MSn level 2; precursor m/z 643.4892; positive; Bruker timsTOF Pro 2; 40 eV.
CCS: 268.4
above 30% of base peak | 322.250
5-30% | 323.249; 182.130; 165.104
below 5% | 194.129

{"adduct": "[2M+H]+", "formula": "C18H31N3O2", "precursor_ion": "C36H63N6O4+", "fragments": "322.250 C18H32N3O2+, 194.129 C10H16N3O+, 182.130 C9H16N3O+", "smiles": "CCC(C)n1nc(C(=O)NCC2CCCOC2C(C)C)cc1C"}
